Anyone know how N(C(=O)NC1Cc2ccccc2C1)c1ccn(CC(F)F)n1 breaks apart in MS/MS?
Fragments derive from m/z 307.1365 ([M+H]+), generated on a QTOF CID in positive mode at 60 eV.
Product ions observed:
81.045:9 83.048:13 84.024:4 86.040:5 91.055:54 111.036:6 115.055:100 117.071:92 128.062:7 148.069:8 154.041:14 174.048:8
